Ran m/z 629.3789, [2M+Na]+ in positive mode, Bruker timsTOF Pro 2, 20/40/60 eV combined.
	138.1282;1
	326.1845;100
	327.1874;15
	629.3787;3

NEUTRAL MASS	303.1947
FORMULA	C17H25N3O2
GROUPS	amide; methoxy; tertiary amine; pyridine; piperidine
SMILES	COc1cc(C)cnc1C(=O)NCC1CCN(C2CC2)CC1
